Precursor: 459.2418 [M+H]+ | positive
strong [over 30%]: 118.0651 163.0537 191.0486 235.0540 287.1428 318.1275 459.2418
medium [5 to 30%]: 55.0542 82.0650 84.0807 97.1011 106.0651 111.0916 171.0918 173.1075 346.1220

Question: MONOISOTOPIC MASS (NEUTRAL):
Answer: 458.2352
Question: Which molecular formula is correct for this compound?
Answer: C24H34N4O3S
Question: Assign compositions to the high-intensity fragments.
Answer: 346.1220 C17H20N3O3S+; 191.0486 C6H11N2O3S+; 173.1075 C11H13N2+; 171.0918 C11H11N2+; 163.0537 C5H11N2O2S+; 118.0651 C8H8N+; 97.1011 C7H13+; 55.0542 C4H7+
Question: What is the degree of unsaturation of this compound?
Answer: 10
Question: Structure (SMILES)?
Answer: Cc1nn(-c2ccccc2)c(C)c1S(=O)(=O)N1CCC(C(=O)NC2CCCCCC2)CC1
Question: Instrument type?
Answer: Orbitrap ID-X
Question: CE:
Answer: NCE 20/30/60 merged
